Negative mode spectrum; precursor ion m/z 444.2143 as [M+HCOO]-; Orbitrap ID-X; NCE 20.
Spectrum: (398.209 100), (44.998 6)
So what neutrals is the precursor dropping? CH2O2 (formic acid from the adduct) to 398.209
Give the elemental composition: C22H29N3O4
SMILES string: COc1ccc(C2(C(=O)NC3CC(Cn4ccnc4)CC3O)CCOCC2)cc1
